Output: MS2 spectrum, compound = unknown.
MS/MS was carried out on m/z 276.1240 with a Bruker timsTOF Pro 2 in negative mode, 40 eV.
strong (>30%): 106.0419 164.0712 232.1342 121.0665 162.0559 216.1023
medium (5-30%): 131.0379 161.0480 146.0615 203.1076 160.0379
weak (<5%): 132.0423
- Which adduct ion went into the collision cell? [M-H]-
- MONOISOTOPIC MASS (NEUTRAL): 277.1314
- Which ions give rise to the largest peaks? 232.1342 C14H18NO2-; 164.0712 C9H10NO2-; 106.0419 C7H6O-
- What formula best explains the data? C15H19NO4
- Rings/DBs: 7
- Tentative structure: O=C(O)C1(C)CCN(C(=O)c2ccc(C)c(OC)c2)C1
